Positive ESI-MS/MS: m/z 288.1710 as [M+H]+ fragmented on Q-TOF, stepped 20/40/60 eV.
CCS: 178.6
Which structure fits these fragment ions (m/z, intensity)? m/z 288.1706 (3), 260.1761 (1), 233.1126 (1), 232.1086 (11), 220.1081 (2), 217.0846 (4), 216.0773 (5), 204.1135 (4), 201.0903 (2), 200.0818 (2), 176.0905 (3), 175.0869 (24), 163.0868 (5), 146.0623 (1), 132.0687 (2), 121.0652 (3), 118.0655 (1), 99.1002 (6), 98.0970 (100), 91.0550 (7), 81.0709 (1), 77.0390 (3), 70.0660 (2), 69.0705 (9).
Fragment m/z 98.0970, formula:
C6H12N+
Assigned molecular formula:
C16H21N3O2
Common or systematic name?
5-[(2-ethylazetidin-1-yl)methyl]-3-(3-methoxy-4-methylphenyl)-1,2,4-oxadiazole
Please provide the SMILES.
CCC1CCN1Cc1nc(-c2ccc(C)c(OC)c2)no1
